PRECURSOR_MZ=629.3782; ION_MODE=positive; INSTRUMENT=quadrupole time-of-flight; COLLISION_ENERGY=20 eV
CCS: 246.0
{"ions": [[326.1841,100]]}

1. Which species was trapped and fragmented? [2M+Na]+
2. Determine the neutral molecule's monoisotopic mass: 303.1947
3. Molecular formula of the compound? C17H25N3O2
4. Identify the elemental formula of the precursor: C34H50N6NaO4+
